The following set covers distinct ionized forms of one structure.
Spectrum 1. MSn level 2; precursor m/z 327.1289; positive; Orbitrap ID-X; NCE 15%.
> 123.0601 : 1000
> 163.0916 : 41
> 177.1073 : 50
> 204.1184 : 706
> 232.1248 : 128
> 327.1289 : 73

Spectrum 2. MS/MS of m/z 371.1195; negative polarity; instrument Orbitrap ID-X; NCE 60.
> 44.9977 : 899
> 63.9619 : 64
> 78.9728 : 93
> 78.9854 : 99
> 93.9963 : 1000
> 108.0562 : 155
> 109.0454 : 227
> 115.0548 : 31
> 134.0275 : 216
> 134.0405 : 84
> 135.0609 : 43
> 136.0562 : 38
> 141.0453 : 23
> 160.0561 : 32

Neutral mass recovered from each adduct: 326.1216 from 327.1289 as [M+H]+, 326.1213 from 371.1195 as [M+HCOO]-.
Q: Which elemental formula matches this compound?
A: C14H19FN4O2S
Q: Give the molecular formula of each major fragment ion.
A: from the [M+HCOO]- precursor, 134.0275 C4H8NO2S-; 109.0454 C7H6F-; 108.0562 C5H6N3-; 93.9963 CH4NO2S-; 78.9854 CH3O2S-
Q: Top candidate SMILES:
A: Cc1cc(F)ccc1Cn1cc(C(C)(C)NS(C)(=O)=O)nn1
